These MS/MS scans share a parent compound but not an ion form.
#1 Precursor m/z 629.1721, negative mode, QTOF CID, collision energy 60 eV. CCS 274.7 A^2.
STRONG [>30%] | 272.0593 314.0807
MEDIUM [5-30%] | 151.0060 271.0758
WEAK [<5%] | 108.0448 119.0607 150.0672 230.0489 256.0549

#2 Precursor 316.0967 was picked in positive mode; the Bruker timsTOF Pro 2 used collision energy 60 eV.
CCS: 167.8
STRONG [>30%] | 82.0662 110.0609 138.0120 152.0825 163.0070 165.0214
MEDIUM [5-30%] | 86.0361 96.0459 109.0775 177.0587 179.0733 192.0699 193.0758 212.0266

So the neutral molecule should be 315.0897 from 629.1721 as [2M-H]-; 315.0894 from 316.0967 as [M+H]+.
FORMULA	C15H14ClN5O
FRAGMENTS	from the [M+H]+ precursor, 165.0214 C8H6ClN2+; 163.0070 C8H4ClN2+; 152.0825 C7H10N3O+; 138.0120 C7H5ClN+; 109.0775 C6H9N2+
SMILES	N#Cc1cc(Cl)ccc1N1CCC(c2cc(O)nc(N)n2)C1
